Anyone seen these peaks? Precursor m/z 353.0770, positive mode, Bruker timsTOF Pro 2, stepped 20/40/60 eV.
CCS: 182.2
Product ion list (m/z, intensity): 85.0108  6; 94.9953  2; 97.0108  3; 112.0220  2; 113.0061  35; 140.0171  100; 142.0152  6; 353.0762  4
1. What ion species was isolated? [M+H]+
2. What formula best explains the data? C16H14F2N2O3S
3. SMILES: c1(F)ccc(F)c2c1OC1CN(Cc3cc(C(N)=O)cs3)CC1O2
